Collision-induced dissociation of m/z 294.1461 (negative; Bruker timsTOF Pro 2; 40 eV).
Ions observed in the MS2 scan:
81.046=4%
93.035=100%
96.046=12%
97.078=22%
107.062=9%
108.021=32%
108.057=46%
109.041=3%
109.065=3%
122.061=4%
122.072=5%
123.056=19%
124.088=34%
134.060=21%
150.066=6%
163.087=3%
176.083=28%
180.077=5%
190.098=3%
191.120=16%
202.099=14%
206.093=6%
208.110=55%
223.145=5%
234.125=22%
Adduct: [M-H]-
Neutral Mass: 295.1532
Precursor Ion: C14H20N3O4-
Formula: C14H21N3O4
Rdbe: 6
Groups: carboxylic acid; amide; methoxy; pyrazole
Name: 2-{4-[2-(1-methoxycyclobutyl)acetamido]-1H-pyrazol-1-yl}-2-methylpropanoic acid
Smiles: COC1(CC(=O)Nc2cnn(C(C)(C)C(=O)O)c2)CCC1
